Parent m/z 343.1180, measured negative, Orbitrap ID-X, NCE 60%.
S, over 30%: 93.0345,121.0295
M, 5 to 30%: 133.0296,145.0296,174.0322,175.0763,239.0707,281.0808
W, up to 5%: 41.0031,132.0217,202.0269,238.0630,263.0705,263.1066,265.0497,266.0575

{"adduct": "[M-H]-", "neutral_mass": "344.1260", "fragments": "281.0808 C17H13O4-, 239.0707 C15H11O3-, 175.0763 C11H11O2-, 174.0322 C10H6O3-, 145.0296 C9H5O2-, 133.0296 C8H5O2-, 121.0295 C7H5O2-, 93.0345 C6H5O-", "formula": "C19H20O6", "groups": "ketone, phenol, alcohol, benzene ring", "name": "Elmycin A", "smiles": "CC1CC(=O)C2=C(C1)CC(O)C1(O)C2C(=O)c2cccc(O)c2C1O", "main_family": "Streptomycetaceae"}
